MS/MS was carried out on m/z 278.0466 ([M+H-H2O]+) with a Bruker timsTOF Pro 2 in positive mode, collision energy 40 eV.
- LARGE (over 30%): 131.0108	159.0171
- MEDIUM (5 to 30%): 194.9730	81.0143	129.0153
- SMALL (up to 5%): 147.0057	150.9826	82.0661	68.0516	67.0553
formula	C11H12F3NO3S
smiles	O=S(=O)(NCC(O)C1CC1)c1cc(F)c(F)c(F)c1
name	N-(2-cyclopropyl-2-hydroxyethyl)-3,4,5-trifluorobenzene-1-sulfonamide
